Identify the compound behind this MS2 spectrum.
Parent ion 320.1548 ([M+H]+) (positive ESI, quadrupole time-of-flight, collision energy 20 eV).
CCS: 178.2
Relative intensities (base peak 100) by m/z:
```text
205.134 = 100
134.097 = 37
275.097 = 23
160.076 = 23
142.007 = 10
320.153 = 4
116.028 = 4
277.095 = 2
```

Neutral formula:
C15H21N5OS
Structure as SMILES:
Cc1ccc(C(CNC(=O)Nc2nnc(C)s2)N(C)C)cc1
